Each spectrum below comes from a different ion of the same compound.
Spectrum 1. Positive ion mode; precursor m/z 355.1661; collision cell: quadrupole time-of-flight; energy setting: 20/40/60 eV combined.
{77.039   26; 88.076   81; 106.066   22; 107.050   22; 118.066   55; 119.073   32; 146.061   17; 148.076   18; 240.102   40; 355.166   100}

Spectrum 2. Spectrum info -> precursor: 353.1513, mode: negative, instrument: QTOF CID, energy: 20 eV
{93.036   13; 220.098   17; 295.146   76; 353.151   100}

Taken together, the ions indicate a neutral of 354.1588 from 355.1661 as [M+H]+, 354.1586 from 353.1513 as [M-H]-.
FORMULA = C20H22N2O4
FRAGMENTS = from the [M+H]+ precursor, 240.102 C15H14NO2+, 119.073 C8H9N+, 118.066 C8H8N+, 88.076 C4H10NO+, 77.039 C6H5+
SMILES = O=C(COc1ccccc1)Nc1ccc(CC(=O)N2CCOCC2)cc1
